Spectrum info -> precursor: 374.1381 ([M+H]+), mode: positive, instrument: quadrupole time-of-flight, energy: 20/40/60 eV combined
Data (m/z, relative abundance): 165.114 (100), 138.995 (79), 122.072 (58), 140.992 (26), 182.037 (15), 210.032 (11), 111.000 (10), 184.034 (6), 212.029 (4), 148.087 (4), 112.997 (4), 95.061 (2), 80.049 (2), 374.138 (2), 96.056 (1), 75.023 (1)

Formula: C18H20ClN5O2
Smiles: CC(NC(=O)c1ccccc1Cl)C(=O)N1CCN(c2ncccn2)CC1
Name: 2-chloro-N-{1-oxo-1-[4-(pyrimidin-2-yl)piperazin-1-yl]propan-2-yl}benzamide
